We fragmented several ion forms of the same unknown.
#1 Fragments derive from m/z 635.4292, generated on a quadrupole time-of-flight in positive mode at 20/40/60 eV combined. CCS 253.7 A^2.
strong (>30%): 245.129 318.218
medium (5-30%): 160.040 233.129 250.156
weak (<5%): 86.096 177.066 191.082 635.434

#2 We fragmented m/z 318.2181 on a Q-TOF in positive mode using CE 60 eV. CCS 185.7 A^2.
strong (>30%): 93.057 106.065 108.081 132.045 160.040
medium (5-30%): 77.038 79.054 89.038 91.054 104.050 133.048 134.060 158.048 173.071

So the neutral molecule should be 317.2110 from 635.4292 as [2M+H]+, 317.2108 from 318.2181 as [M+H]+.
Molecular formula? C18H27N3O2
Assign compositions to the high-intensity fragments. from the [2M+H]+ precursor, 318.218 C18H28N3O2+, 250.156 C13H20N3O2+, 245.129 C14H17N2O2+, 233.129 C13H17N2O2+, 160.040 C9H6NO2+
Suggested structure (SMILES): Cc1ccc(NC(=O)NC2CCCC2)cc1C(=O)N(C)C(C)C
